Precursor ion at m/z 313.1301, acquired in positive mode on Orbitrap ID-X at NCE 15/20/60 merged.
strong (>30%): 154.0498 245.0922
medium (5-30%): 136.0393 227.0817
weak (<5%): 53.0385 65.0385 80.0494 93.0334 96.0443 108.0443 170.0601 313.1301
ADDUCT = [M+H]+
FORMULA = C16H16N4O3
RDBE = 11
GROUPS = amide, pyridine, furan, pyrazole
SMILES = Cn1cccc(C(=O)NCC(c2ccco2)n2cccn2)c1=O
